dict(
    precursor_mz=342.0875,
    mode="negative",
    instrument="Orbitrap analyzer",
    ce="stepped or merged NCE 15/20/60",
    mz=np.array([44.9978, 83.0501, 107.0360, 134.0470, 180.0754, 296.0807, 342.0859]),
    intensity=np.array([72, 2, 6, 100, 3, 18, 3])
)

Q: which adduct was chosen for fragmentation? [M+HCOO]-. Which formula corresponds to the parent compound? C11H15N5O3S. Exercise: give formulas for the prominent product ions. 134.0470 C5H4N5-. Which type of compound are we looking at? 5-deoxy-5-thionucleosides. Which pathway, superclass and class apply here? Carbohydrates; Nucleosides; Purine nucleos(t)ides. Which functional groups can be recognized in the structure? alcohol; thioether; imidazole; pyrimidine. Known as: 2-(6-aminopurin-9-yl)-5-(methylsulfanylmethyl)oxolane-3,4-diol. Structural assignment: CSCC1OC(n2cnc3c(N)ncnc32)C(O)C1O. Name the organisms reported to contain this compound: Homo sapiens, Ephedra distachya, Arabidopsis thaliana.
